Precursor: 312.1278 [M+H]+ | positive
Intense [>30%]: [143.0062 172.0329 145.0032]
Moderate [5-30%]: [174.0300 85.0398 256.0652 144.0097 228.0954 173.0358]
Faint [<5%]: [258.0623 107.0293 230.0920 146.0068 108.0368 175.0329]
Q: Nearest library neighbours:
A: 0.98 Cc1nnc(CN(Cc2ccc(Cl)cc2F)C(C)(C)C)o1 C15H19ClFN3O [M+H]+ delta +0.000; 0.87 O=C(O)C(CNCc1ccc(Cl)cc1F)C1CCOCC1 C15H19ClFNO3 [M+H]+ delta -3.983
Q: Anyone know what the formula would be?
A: C15H19ClFN3O
Q: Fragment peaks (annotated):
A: 256.0652 C11H12ClFN3O+; 228.0954 C12H16ClFN+; 172.0329 C8H8ClFN+; 143.0062 C7H5ClF+; 107.0293 C7H4F+; 85.0398 C3H5N2O+
Q: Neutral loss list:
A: C4H8 (butene) to 256.0652
Q: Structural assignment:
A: Cc1nnc(CN(Cc2cc(F)ccc2Cl)C(C)(C)C)o1
Q: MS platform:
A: Bruker timsTOF Pro 2
Q: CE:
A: stepped 20/40/60 eV
Q: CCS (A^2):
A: 164.0
